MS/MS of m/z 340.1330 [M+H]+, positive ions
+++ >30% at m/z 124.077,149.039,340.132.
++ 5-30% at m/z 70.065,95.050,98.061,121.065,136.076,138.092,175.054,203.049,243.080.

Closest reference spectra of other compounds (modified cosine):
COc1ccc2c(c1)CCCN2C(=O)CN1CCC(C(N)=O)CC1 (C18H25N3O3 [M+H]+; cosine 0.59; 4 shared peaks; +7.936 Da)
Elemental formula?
C15H21N3O4S
Signature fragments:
70.065 = pyrrolinium (proline/pyrrolidine immonium)
Predicted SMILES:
Cc1noc(C)c1C(C)NS(=O)(=O)N1CCCC1c1ccco1
Instrument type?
Bruker timsTOF Pro 2
Which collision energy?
20 eV
CCS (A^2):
172.0
